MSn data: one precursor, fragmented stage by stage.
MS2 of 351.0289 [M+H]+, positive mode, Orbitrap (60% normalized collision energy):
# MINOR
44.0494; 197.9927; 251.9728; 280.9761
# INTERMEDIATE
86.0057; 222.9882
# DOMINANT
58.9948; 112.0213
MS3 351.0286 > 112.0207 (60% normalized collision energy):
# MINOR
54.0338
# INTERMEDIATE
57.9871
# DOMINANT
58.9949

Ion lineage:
C12H11ClF3N4OS+ -(C7H5ClF3N3O)-> C5H6NS+
Q: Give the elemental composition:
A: C12H10ClF3N4OS
Q: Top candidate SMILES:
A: CC(N)c1ncc(C(=O)Nc2cc(C(F)(F)F)c(Cl)cn2)s1
